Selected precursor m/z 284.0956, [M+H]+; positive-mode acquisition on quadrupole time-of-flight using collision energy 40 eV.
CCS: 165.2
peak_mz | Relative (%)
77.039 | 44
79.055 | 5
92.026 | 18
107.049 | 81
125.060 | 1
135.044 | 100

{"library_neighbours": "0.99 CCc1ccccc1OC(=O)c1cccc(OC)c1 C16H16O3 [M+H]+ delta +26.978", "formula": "C13H17NO4S", "name": "3-methoxy-N-[(2S,3S)-2-methyl-1,1-dioxo-1lambda6-thiolan-3-yl]benzamide", "smiles": "COc1cccc(C(=O)NC2CCS(=O)(=O)C2C)c1"}
